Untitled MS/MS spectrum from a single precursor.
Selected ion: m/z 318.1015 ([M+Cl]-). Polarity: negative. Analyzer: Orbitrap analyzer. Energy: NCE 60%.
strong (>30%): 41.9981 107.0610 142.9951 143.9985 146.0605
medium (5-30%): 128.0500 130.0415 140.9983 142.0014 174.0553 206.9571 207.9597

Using [M+Cl]-, the arithmetic 318.1015 - 34.9694 gives 283.1321 Da for M.
Neutral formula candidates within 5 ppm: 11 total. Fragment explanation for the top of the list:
C16H17N3O2 +0.1 ppm, 80%
C7H19FN7O2P -0.3 ppm, 72%
C13H18FN3O3 -4.0 ppm, 69%
Record: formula C16H17N3O2; mass accuracy +0.1 ppm; RDBE 10; chosen by fragment support.
Annotated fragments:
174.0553 C10H8NO2-, loss of C6H9ClN2
146.0605 C9H8NO-, loss of C7H9ClN2O
130.0415 C7H4N3-, loss of C9H13ClO2
128.0500 C9H6N-, loss of C7H11ClN2O2
107.0610 C6H7N2-, loss of C10H10ClNO2
41.9981 CNO-, loss of C15H17ClN2O; cyanate
This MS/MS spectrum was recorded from c1cccc2c1C(NC(=O)Nc1ccncc1C)C(O)C2, which has the formula C16H17N3O2.
